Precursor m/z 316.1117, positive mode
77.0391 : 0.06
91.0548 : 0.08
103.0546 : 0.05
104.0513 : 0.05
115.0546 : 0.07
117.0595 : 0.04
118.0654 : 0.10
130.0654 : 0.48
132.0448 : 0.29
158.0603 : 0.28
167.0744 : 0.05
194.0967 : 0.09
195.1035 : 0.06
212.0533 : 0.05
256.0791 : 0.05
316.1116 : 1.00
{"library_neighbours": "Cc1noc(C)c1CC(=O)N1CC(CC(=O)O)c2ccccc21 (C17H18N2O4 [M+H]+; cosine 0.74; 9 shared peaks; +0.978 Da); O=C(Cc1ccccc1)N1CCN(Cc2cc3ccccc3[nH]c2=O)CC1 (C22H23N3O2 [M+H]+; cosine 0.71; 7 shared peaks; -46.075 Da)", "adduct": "[M+H]+", "neutral_mass": "315.1041", "candidate_formulas": "C16H17N3O2S (+0.9 ppm), C14H19FNO4P (+2.7 ppm), C13H15F6NO (-4.3 ppm), C14H16F3N3S (+8.6 ppm); 48 CHNOPSFCl formulas within 10 ppm", "formula": "C16H17N3O2S", "fragments": "158.0603 C10H8NO+; 132.0448 C8H6NO+; 130.0654 C9H8N+", "smiles": "COC1Cc2ccccc2N(C(=O)c2snnc2C2CC2)C1", "name": "1-(4-cyclopropyl-1,2,3-thiadiazole-5-carbonyl)-3-methoxy-1,2,3,4-tetrahydroquinoline", "instrument": "Bruker timsTOF Pro 2", "collision_energy": "stepped 20/40/60 eV", "ccs": "166.8"}
